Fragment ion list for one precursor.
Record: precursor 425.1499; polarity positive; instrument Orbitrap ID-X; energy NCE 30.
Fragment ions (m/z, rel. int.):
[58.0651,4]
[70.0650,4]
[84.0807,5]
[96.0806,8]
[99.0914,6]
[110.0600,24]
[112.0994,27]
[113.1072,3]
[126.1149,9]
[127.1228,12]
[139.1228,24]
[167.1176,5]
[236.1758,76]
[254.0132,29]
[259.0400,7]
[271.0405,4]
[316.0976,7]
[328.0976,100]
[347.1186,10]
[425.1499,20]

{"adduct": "[M+H]+", "neutral_mass": "424.1433", "precursor_ion": "C20H27Cl2N4O2+", "fragments": "328.0976 C15H20Cl2N3O+; 254.0132 C12H10Cl2NO+; 236.1758 C13H22N3O+; 112.0994 C6H12N2+; 110.0600 C6H8NO+", "formula": "C20H26Cl2N4O2", "rdbe": "9", "groups": "amide, tertiary amine, benzene ring, aryl chloride", "smiles": "Cc1nc(CN2CCCN(C(C)C(=O)Nc3cccc(Cl)c3Cl)CC2)oc1C"}
